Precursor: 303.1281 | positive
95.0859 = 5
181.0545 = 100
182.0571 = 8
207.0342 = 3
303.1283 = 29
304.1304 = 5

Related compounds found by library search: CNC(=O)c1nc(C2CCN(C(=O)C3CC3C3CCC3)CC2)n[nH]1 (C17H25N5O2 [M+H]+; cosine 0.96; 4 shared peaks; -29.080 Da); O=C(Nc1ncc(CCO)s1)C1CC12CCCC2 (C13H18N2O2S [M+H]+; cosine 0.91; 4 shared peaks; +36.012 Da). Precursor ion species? [M+H]+. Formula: C15H18N4OS. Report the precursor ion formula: C15H19N4OS+. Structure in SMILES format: C=CCC(CC=C)C(=O)Nc1nc(-c2cnn(C)c2)cs1. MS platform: Bruker timsTOF Pro 2. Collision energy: 20 eV. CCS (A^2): 172.5.
